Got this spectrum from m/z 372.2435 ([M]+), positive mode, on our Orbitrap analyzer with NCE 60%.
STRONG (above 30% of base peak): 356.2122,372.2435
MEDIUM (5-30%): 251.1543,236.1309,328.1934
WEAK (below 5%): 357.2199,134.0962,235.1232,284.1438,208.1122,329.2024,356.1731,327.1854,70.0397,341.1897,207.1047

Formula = C25H30N3+
Fragments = 356.2122 C24H26N3+, 251.1543 C17H19N2+, 236.1309 C16H16N2+
Class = Benzene and substituted derivatives / Diphenylmethanes
Groups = aniline nitrogen, benzene ring
Name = Gentian violet cation
Smiles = CN(C)c1ccc(C(=C2C=CC(=[N+](C)C)C=C2)c2ccc(N(C)C)cc2)cc1
